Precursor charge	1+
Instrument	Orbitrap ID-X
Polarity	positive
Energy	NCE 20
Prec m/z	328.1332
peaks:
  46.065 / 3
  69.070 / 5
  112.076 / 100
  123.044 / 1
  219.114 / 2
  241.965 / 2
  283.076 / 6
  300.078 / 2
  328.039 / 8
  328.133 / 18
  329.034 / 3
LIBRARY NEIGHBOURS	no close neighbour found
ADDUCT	[M+H]+
NEUTRAL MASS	327.1253
CANDIDATE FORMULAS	C14H18F5NO2 (+0.5 ppm), C14H21N3O4S (+2.0 ppm), C12H23F2N3OS2 (+2.6 ppm), C16H23Cl2N3 (-3.0 ppm), C15H14FN7O (+4.7 ppm); 27 CHNOPSFCl formulas within 5 ppm
FORMULA	C14H21N3O4S
FRAGMENTS	283.076 C12H15N2O4S+; 112.076 C6H10NO+; 69.070 C5H9+
GROUPS	aniline nitrogen; sulfonamide; carbamate; benzene ring; piperidine
SMILES	CN(C)S(=O)(=O)Nc1cccc(OC(=O)N2CCCCC2)c1
